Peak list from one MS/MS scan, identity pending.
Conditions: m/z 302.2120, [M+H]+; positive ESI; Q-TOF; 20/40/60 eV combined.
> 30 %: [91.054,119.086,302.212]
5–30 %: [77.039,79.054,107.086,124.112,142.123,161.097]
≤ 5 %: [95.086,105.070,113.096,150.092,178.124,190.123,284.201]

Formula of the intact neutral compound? C19H27NO2. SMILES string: CC(C)(CC(=O)N1CCC(O)C12CCCC2)c1ccccc1. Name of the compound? 1-{4-hydroxy-1-azaspiro[4.4]nonan-1-yl}-3-methyl-3-phenylbutan-1-one.
